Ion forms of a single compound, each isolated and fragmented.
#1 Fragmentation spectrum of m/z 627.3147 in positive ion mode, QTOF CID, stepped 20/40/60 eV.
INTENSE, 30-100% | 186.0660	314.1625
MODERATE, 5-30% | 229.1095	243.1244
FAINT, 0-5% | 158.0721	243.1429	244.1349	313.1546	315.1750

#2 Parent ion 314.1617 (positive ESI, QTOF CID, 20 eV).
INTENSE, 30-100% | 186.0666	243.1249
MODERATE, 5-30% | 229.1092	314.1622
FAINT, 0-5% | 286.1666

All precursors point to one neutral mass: 313.1537 from 627.3147 as [2M+H]+, 313.1544 from 314.1617 as [M+H]+.
State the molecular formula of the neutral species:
C16H19N5O2
Major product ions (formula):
from the [M+H]+ precursor, 286.1666 C15H20N5O+, 243.1249 C13H15N4O+, 229.1092 C12H13N4O+, 186.0666 C10H8N3O+
Candidate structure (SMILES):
CC1C(=O)N(C)CCN1C(=O)c1ccc(-c2ncn(C)n2)cc1
Name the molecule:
1,3-dimethyl-4-[4-(1-methyl-1H-1,2,4-triazol-3-yl)benzoyl]piperazin-2-one
